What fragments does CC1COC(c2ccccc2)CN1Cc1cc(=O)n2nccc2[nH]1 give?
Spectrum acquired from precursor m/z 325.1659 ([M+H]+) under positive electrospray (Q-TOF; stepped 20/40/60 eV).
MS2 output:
high, > 30 %	205.109 [C10H13N4O+]; 325.166 [C18H21N4O2+]
mid, 5–30 %	119.073 [C8H9N+]; 120.056 [C6H6N3+]; 146.097 [C10H12N+]; 148.054; 267.125 [C15H15N4O+]
low, ≤ 5 %	91.055 [C7H7+]; 147.068 [C7H7N4+]; 190.123 [C12H16NO+]; 242.118
